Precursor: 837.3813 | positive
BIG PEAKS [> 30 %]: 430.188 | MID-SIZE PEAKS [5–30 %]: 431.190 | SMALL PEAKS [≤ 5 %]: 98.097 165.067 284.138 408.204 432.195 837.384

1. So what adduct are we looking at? [2M+Na]+
2. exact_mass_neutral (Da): 407.1957
3. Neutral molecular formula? C22H25N5O3
4. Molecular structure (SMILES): C1CCCCN(C(=O)CCc2nc(C3CC3)no2)C1c1noc(-c2ccccc2)n1
5. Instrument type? Bruker timsTOF Pro 2
6. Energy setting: 20/40/60 eV combined
7. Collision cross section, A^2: 278.4
